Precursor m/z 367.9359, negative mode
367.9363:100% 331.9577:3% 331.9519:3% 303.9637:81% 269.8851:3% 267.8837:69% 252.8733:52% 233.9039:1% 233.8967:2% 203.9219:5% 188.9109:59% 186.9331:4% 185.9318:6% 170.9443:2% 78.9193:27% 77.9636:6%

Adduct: [M-H]-
Neutral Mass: 368.9437
Formula: C11H13BrClNO4S
Precursor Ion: C11H12BrClNO4S-
Fragments: 303.9637 C10H11BrNO3S-; 267.8837 C6H4BrClNO2S-; 252.8733 C6H3BrClO2S-; 188.9109 C6H3BrCl-; 78.9193 Br-
Smiles: CC(C)C(NS(=O)(=O)c1cc(Br)ccc1Cl)C(=O)O
Instrument: Bruker timsTOF Pro 2
Collision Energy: stepped 20/40/60 eV
Ccs: 247.5
